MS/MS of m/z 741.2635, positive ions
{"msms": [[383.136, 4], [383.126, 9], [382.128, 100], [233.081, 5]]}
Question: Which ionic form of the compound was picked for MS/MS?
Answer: [2M+Na]+
Question: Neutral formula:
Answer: C19H21NO6
Question: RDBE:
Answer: 10
Question: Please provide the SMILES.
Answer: COc1cccc(COC(C)C(=O)Nc2ccc(OC)cc2C(=O)O)c1
Question: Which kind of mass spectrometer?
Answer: Bruker timsTOF Pro 2
Question: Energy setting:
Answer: 40 eV
Question: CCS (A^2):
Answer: 264.3
